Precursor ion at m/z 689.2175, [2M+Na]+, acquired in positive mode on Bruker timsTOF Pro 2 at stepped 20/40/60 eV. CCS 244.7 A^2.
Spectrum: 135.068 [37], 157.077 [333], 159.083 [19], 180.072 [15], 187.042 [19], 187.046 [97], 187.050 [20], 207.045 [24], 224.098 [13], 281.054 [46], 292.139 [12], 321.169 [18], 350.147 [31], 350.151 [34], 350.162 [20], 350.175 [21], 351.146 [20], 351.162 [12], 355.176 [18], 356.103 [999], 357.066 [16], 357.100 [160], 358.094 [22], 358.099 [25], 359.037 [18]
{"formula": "C16H19N3O3S", "smiles": "C(C)(C(=O)NC1CC1)S(=O)(=O)Cc1ccc(-n2cccn2)cc1"}
